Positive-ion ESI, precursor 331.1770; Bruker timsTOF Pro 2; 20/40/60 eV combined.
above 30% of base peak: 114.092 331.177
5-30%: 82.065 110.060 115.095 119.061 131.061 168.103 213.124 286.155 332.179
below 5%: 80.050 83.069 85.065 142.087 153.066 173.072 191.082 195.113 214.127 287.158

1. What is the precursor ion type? [M+H]+
2. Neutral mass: 330.1692
3. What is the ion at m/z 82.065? C5H8N+
4. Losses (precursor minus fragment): CH3NO (formamide (or NH3 + CO)) to 286.155
5. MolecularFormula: C17H22N4O3
6. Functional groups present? amide; methoxy; benzene ring; pyrrolidine; imidazole
7. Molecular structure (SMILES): COCC1(C(N)=O)CCCN1C(=O)CCn1cnc2ccccc21
